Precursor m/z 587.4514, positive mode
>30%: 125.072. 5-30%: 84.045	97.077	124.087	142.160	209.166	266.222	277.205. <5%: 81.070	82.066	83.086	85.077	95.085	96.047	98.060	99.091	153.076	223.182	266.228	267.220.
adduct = [2M+H]+
formula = C15H27N5O
fragments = 142.160 C9H20N+, 98.060 C5H8NO+, 84.045 C4H6NO+, 83.086 C6H11+, 81.070 C6H9+
smiles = NCCCn1cc(C(=O)NCCCC2CCCCC2)nn1
instrument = Bruker timsTOF Pro 2
collision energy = 60 eV
ccs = 252.5
